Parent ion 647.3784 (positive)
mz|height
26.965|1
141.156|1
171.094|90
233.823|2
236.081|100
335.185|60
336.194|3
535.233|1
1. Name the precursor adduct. [2M+Na]+
2. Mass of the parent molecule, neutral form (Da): 312.1950
3. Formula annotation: C18H24N4O
4. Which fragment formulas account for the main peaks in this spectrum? 335.185 C18H24N4NaO+, 236.081 C14H10N3O+
5. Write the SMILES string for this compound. CN(CC1CCC1)C(=O)NC(c1ccccc1)c1nccn1C
6. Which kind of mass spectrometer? Bruker timsTOF Pro 2
7. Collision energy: 60 eV
8. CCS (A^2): 257.4
